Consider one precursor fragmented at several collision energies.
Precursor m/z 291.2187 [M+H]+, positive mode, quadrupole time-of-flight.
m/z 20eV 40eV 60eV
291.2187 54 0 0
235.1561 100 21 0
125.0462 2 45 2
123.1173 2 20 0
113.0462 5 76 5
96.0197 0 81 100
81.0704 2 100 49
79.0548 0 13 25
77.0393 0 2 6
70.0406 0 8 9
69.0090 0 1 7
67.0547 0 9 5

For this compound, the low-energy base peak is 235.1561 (C12H19N4O+) and the high-energy base peak is 96.0197 (C3H2N3O+).
fragments	235.1561 C12H19N4O+; 125.0462 C4H5N4O+; 123.1173 C9H15+; 96.0197 C3H2N3O+; 81.0704 C6H9+; 79.0548 C6H7+
formula	C16H26N4O
smiles	CC(C)(C)n1cnc(C(=O)N2CCCC23CCCCC3)n1
